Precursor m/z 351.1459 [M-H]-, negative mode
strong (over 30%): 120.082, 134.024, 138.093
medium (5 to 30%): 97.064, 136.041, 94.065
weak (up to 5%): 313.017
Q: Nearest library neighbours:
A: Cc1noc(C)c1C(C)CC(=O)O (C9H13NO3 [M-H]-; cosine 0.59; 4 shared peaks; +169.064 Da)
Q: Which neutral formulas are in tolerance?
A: C19H20N4O3 (-1.0 ppm), C12H25F4N2O3P (-2.0 ppm), C15H26ClFN2O4 (-9.5 ppm); 60 CHNOPSFCl formulas within 10 ppm
Q: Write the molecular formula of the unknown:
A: C19H20N4O3
Q: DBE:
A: 12
Q: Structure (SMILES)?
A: CCC(C(=O)Nc1ccc(Oc2ncccn2)cc1)c1c(C)noc1C
Q: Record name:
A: 2-(3,5-dimethyl-1,2-oxazol-4-yl)-N-[4-(pyrimidin-2-yloxy)phenyl]butanamide
Q: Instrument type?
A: Bruker timsTOF Pro 2
Q: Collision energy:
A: 40 eV
Q: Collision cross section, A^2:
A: 204.4
